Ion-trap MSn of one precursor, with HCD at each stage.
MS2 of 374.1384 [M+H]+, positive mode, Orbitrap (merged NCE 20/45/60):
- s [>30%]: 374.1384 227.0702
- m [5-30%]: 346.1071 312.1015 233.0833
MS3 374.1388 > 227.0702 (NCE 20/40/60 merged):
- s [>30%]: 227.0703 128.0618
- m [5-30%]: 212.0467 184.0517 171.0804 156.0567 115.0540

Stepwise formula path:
C23H20NO4+ -(C9H9NO)-> C14H11O3+
Formula	C23H19NO4
Name	2-(2-ethylphenyl)-5-(2-methoxyphenoxy)-1H-isoindole-1,3(2H)-dione
Smiles	CCc1ccccc1N1C(=O)c2ccc(Oc3ccccc3OC)cc2C1=O
